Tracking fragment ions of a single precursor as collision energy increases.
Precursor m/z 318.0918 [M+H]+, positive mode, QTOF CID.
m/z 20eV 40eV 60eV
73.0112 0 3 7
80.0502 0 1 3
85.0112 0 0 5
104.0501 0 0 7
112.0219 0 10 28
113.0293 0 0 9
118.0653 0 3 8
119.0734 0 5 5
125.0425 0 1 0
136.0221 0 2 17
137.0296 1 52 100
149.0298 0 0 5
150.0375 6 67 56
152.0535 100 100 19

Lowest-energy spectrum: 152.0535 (C8H10NS+) on top. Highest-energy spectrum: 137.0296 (C7H7NS+) on top.
{"fragments": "152.0535 C8H10NS+, 150.0375 C8H8NS+, 137.0296 C7H7NS+, 136.0221 C7H6NS+, 112.0219 C5H6NS+", "formula": "C15H15N3O3S", "smiles": "Cc1cnc(C(NC(=O)c2cccc(C(=O)O)n2)C2CC2)s1"}
